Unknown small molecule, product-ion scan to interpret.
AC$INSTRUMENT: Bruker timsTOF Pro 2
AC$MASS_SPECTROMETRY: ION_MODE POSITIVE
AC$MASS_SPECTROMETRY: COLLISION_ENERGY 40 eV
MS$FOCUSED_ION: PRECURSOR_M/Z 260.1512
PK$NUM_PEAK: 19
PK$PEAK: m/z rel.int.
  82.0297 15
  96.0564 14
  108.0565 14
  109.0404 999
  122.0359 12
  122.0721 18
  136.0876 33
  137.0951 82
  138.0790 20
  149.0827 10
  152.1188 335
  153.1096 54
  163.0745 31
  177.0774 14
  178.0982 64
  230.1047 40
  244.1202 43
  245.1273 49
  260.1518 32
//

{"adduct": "[M+H]+", "formula": "C13H17N5O", "smiles": "Cn1cc(C(=O)Nc2cnc(C(C)(C)C)nc2)cn1", "name": "N-(2-tert-butylpyrimidin-5-yl)-1-methyl-1H-pyrazole-4-carboxamide"}
